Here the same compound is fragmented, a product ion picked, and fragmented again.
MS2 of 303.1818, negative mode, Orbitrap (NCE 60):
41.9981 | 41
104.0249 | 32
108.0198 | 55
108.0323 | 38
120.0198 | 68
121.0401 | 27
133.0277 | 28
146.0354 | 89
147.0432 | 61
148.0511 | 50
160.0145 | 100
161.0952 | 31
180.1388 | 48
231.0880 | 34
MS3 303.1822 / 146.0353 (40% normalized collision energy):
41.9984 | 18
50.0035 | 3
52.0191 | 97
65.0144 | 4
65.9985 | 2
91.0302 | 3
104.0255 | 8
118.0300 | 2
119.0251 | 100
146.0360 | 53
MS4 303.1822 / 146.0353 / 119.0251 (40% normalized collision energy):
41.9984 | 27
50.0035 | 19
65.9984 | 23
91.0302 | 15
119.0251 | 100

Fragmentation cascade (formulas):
C16H23N4O2-, minus C9H19NO gives C7H4N3O-, minus CHN gives C6H3N2O-
Fragmented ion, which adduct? [M-H]-. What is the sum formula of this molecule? C16H24N4O2. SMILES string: Cc1nn2cc[nH]c(=O)c2c1C(=O)N(CC(C)C)CC(C)C.
